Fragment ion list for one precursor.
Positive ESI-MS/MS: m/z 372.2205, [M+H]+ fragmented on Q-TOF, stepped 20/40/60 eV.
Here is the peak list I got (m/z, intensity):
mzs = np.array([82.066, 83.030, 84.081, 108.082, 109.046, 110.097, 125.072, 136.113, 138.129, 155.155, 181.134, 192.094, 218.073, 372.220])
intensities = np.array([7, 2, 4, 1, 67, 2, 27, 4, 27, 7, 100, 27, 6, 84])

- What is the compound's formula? C20H26FN5O
- Write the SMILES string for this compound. C=C(C)CN1CCC(NC(=O)Nc2ccnn2Cc2ccc(F)cc2)CC1
